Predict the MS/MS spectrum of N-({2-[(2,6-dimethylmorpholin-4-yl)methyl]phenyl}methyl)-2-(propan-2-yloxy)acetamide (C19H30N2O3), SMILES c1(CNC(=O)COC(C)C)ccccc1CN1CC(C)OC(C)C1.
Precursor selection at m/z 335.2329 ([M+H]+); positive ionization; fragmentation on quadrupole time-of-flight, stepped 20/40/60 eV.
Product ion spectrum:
High	178.0870 [C10H12NO2+]	335.2348 [C19H31N2O3+]
Mid	105.0705 [C8H9+]	118.0659 [C8H8N+]	120.0814 [C8H10N+]	132.0814 [C9H10N+]	220.1340 [C13H18NO2+]
Low	93.0706 [C7H9+]
CCS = 184.6
